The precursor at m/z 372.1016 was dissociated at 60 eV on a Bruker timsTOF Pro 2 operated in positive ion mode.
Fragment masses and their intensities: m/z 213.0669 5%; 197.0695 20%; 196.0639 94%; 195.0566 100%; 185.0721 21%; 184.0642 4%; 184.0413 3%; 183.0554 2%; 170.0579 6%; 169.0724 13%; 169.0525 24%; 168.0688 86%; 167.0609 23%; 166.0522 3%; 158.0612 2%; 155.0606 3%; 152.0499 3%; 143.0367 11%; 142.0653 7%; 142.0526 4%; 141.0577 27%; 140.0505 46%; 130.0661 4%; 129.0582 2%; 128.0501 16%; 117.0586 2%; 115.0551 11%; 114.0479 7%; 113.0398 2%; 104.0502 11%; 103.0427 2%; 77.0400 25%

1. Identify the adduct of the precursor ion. [M+H]+
2. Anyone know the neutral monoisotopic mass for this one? 371.0940
3. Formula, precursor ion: C18H18N3O4S+
4. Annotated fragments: 195.0566 C12H7N2O+, 167.0609 C11H7N2+, 77.0400 C6H5+
5. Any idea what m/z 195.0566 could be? C12H7N2O+
6. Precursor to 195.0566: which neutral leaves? C6H11NO3S
7. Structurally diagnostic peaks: 77.0400 = phenyl
8. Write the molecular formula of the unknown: C18H17N3O4S
9. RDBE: 12
10. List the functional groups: sulfonamide; benzene ring; pyridine
11. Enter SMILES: O=S(=O)(c1cnc2onc(-c3ccccc3)c2c1)N1CC2(CCOC2)C1
12. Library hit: 2-({3-phenyl-[1,2]oxazolo[5,4-b]pyridin-5-yl}sulfonyl)-6-oxa-2-azaspiro[3.4]octane
